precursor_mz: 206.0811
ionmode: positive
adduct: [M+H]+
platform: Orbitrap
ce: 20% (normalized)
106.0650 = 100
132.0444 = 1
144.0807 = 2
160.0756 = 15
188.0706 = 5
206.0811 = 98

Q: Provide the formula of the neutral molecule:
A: C11H11NO3
Q: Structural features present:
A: carboxylic acid; lactam; benzene ring
Q: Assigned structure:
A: O=C(O)C1CC(=O)N(c2ccccc2)C1
